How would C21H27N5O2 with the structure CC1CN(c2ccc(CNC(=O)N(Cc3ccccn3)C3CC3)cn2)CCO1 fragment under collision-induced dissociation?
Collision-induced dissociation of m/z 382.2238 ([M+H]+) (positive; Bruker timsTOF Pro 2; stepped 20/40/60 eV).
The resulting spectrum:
# tall [over 30%]
191.1187 [C11H15N2O+]
# medium [5 to 30%]
92.0501 [C6H6N+] / 106.0660 / 132.0691 [C8H8N2+] / 149.1082 [C9H13N2+]
# short [up to 5%]
133.0771 [C8H9N2+] / 175.0872 [C10H11N2O+]
Collision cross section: 200.8
